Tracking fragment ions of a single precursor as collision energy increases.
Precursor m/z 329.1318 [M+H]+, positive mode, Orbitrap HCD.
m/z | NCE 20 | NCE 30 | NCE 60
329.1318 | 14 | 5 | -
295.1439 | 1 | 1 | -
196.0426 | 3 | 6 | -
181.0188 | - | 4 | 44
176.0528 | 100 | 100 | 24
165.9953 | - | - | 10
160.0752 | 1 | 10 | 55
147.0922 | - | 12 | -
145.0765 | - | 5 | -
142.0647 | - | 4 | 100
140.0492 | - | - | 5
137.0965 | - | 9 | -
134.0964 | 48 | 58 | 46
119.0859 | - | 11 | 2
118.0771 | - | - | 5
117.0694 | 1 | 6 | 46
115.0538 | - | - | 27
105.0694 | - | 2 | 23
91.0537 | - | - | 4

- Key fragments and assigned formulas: 181.0188 C8H7NO2S+; 176.0528 C10H10NS+; 134.0964 C9H12N+; 119.0859 C9H11+; 117.0694 C9H9+; 115.0538 C9H7+; 105.0694 C8H9+
- What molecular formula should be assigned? C18H20N2O2S
- Putative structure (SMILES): COc1ccc(OC)c(NC(=S)N2CCc3ccccc3C2)c1
- What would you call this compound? N-(2,5-dimethoxyphenyl)-3,4-dihydro-2(1H)-isoquinolinecarbothioamide
